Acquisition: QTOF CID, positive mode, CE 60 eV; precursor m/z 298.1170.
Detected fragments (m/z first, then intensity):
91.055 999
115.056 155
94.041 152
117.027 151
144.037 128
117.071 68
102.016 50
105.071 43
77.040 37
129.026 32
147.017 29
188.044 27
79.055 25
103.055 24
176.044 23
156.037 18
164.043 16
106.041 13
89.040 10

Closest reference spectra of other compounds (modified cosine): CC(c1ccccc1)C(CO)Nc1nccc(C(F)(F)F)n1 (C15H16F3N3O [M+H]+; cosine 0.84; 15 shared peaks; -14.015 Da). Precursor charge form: [M+H]+. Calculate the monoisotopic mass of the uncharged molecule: 297.1089. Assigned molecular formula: C14H14F3N3O. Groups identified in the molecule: alcohol; benzene ring; pyrimidine; trifluoromethyl. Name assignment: 3-phenyl-2-{[4-(trifluoromethyl)pyrimidin-2-yl]amino}propan-1-ol. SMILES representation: OCC(Cc1ccccc1)Nc1nccc(C(F)(F)F)n1.
